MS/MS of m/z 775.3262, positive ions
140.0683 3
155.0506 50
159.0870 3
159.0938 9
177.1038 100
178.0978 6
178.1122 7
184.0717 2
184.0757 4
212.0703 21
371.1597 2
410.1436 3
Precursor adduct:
[2M+H]+
Formula:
C23H21N3O3
Formula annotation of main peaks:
212.0703 C13H10NO2+; 177.1038 C10H13N2O+; 155.0506 C11H7O+
RDB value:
15
Detected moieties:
amide, lactam, benzene ring
Please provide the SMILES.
O=C(CNC(=O)c1ccc2ccccc2c1)Nc1ccccc1N1CCCC1=O
Instrument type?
Bruker timsTOF Pro 2
CE:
60 eV
CCS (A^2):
266.4
